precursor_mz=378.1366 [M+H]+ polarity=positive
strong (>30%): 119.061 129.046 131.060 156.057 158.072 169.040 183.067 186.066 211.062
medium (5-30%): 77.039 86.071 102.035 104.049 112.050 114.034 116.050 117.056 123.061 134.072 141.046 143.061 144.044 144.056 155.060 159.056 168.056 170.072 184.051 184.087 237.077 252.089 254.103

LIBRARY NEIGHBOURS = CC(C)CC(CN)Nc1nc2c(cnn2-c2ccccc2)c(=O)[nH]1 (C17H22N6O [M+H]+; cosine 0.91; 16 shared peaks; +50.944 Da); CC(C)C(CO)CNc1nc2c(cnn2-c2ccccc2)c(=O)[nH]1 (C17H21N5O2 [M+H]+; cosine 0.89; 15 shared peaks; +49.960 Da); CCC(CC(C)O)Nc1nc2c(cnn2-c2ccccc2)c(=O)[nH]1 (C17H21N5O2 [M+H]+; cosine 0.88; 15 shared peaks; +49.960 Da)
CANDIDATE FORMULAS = C12H18ClF2N9O (+0.6 ppm), C20H16FN5O2 (+1.4 ppm), C18H21FN3O3P (-3.0 ppm), C18H15F4N5 (+7.9 ppm), C10H19F4N7O2S (+9.6 ppm); 102 CHNOPSFCl formulas within 10 ppm
FORMULA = C20H16FN5O2
DIAGNOSTIC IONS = 77.039 = phenyl
SMILES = O=c1[nH]c(N2CCOc3cccc(F)c3C2)nc2c1cnn2-c1ccccc1
INSTRUMENT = Bruker timsTOF Pro 2
COLLISION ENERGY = 60 eV
CCS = 186.3
